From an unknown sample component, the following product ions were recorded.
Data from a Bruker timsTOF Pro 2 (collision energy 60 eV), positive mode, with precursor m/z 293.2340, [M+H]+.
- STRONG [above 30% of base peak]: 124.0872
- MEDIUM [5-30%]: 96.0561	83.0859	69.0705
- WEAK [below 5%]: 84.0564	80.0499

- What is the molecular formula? C16H28N4O
- Top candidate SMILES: CC1CC(C(=O)NCCCc2ncnn2C)CC(C)(C)C1
